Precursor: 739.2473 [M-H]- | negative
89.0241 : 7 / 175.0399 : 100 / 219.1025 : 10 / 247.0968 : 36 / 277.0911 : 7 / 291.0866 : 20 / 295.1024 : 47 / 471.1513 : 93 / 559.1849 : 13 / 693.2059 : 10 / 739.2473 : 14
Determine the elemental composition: C34H44O18. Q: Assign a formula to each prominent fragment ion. 471.1513 C21H27O12-, 295.1024 C11H19O9-, 291.0866 C15H15O6-, 247.0968 C14H15O4-, 175.0399 C10H7O3-. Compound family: Organooxygen compounds / Carbohydrates and carbohydrate conjugates. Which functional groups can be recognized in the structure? ester; phenol; alcohol; methoxy; glycoside; benzene ring. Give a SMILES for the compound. COc1cc(C=CC(=O)OC(C)(C)C(OC2OC(CO)C(O)C(O)C2O)C(=O)OCc2ccc(OC3OC(CO)C(O)C(O)C3O)cc2)ccc1O. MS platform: Orbitrap ID-X. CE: NCE 20%.
